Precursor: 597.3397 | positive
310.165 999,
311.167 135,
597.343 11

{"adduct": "[2M+Na]+", "formula": "C15H21N5O", "fragments": "310.165 C15H21N5NaO+", "rdbe": "8", "instrument": "Bruker timsTOF Pro 2", "collision_energy": "20 eV", "ccs": "246.3"}
